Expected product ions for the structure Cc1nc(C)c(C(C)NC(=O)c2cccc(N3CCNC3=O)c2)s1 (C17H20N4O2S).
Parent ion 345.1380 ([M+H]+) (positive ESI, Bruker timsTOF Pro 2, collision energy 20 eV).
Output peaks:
• 114.038 — 8 <C5H8NS+>
• 140.053 — 100 <C7H10NS+>
• 189.066 — 28 <C10H9N2O2+>
• 206.093 — 5 <C10H12N3O2+>
• 232.109 — 4 <C12H14N3O2+>
• 345.139 — 6 <C17H21N4O2S+>
CCS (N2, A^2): 181.6
